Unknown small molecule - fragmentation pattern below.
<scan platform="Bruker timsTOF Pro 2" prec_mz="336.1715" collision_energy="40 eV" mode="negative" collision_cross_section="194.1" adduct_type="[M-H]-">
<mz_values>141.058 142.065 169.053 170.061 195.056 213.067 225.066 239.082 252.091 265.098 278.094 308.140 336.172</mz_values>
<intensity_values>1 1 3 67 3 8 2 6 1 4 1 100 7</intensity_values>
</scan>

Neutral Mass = 337.1790
Precursor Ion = C20H22N3O2-
Formula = C20H23N3O2
Rdbe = 11
Smiles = O=C(NC1CCN(C2CC2)CC1)c1ccc(-c2ccccc2)[nH]c1=O
